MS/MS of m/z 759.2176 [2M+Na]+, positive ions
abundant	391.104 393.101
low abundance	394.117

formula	C17H21ClN2O5
instrument	Bruker timsTOF Pro 2
collision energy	60 eV
ccs	266.0
